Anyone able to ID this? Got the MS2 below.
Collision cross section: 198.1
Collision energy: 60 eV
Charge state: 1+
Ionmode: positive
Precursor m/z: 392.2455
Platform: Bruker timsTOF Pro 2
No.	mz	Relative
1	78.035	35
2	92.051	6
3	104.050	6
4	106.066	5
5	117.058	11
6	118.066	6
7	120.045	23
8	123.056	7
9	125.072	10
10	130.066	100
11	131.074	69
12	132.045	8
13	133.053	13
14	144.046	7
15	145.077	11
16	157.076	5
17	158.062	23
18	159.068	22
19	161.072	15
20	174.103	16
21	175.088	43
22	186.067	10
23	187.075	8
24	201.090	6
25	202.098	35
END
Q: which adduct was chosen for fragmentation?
[M+H]+
Elemental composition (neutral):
C23H29N5O
Structure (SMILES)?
Cc1ccc(C)c(N2CCN(Cc3c(C)nn(C)c3Oc3cccnc3)CC2)c1
